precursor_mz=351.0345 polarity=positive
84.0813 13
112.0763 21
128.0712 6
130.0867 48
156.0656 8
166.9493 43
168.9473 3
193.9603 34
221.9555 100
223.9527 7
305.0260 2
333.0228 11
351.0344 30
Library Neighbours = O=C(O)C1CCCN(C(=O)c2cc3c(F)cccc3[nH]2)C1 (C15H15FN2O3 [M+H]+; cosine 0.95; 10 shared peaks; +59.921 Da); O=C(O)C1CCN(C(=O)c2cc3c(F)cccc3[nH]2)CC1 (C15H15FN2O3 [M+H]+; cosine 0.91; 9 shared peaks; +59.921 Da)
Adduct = [M+H]+
Formula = C15H15BrN2O3
Neutral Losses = H2O (water) to 333.0228
Smiles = O=C(O)C1CCCN(C(=O)c2cc3ccc(Br)cc3[nH]2)C1
Instrument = Bruker timsTOF Pro 2
Collision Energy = stepped 20/40/60 eV
Ccs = 172.4
